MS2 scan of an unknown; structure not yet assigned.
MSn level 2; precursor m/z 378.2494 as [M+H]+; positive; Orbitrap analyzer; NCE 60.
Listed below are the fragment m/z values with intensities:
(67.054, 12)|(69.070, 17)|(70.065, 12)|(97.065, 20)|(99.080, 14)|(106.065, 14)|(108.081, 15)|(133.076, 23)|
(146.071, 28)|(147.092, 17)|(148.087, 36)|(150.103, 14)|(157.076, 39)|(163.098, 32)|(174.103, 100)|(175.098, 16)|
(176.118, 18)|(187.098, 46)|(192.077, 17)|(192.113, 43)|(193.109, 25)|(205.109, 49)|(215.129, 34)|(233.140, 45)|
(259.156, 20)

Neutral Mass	377.2427
Precursor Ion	C19H32N5O3+
Fragments	233.140 C12H17N4O+, 215.129 C12H15N4+, 205.109 C10H13N4O+, 192.113 C10H14N3O+, 187.098 C10H11N4+, 174.103 C10H12N3+, 157.076 C10H9N2+, 148.087 C8H10N3+
Formula	C19H31N5O3
Rdbe	7
Smiles	CNC(=O)c1nc(C)c(C)c(N2CCC(NCC3(OC)CCOCC3)C2)n1
